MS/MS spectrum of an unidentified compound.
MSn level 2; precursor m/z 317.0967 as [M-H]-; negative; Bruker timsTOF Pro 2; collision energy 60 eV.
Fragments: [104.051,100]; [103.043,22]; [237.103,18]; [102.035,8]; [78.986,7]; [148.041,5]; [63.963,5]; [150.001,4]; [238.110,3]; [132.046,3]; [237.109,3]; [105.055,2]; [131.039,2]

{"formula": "C16H18N2O3S", "groups": "amide, primary amine, benzene ring", "smiles": "Cc1ccc(NC(=O)c2cccc(CN)c2)cc1S(C)(=O)=O"}
